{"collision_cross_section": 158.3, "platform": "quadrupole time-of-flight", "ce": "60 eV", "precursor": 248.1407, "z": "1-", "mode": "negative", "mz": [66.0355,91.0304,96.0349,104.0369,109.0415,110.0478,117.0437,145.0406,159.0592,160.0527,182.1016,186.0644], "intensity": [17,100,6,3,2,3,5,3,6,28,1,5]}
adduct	[M-H]-
neutral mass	249.1477
candidate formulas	C13H19N3O2 (+1.0 ppm), C10H20FN3O3 (-3.6 ppm), C8H20ClN7 (+4.4 ppm); 5 CHNOPSFCl formulas within 10 ppm
formula	C13H19N3O2
smiles	C1(=O)NCCN(C(=O)c2ccc[nH]2)C1(C)CCC
